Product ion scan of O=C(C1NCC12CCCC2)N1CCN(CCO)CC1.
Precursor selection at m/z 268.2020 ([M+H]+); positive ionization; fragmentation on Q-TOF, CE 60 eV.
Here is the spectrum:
strong [>30%]: 79.054 [C6H7+] 77.039 [C6H5+] 81.070 [C6H9+] | medium [5-30%]: 110.097 [C7H12N+] 109.065 [C7H9O+] 88.075 [C4H10NO+] 131.119 [C6H15N2O+] 91.054 [C7H7+] 93.070 [C7H9+] 70.065 [C4H8N+] 94.065 [C6H8N+] 84.069 [C4H8N2+] 67.054 [C5H7+] 82.065 [C5H8N+] 95.074 [C6H9N+]
Ion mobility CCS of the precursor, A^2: 167.9
